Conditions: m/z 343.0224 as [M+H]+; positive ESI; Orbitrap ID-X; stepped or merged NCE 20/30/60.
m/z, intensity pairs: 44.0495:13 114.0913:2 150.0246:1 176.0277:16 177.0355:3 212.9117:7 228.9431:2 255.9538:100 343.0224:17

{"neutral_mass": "342.0150", "formula": "C12H15BrN4OS", "fragments": "255.9538 C8H7BrN3S+, 176.0277 C8H6N3S+, 44.0495 C2H6N+", "neutral_losses": "C4H9NO (morpholine) to 255.9538", "smiles": "Brc1cc2ncnc(NCCN3CCOCC3)c2s1"}
